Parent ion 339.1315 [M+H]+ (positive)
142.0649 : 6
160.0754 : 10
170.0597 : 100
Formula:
C17H17F3N2O2
Report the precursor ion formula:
C17H18F3N2O2+
Which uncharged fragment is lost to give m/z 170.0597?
C6H10F3NO
Count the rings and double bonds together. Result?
9
SMILES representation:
O=C(Cc1cccc2cccnc12)N1CCC(O)(C(F)(F)F)CC1
Instrument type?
Orbitrap ID-X
CE:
NCE 30
